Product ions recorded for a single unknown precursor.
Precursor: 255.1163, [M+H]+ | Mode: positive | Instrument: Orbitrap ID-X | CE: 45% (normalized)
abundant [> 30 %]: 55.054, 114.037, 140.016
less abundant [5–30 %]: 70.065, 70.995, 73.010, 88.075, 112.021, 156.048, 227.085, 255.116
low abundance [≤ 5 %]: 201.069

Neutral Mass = 254.1089
Precursor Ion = C12H19N2O2S+
Fragments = 140.016 C6H6NOS+; 114.037 C5H8NS+; 55.054 C4H7+
Formula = C12H18N2O2S
Rdbe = 5
Groups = amide; alcohol; thiazole
Smiles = Cc1nc(C)c(C(=O)N(CCO)C2CCC2)s1
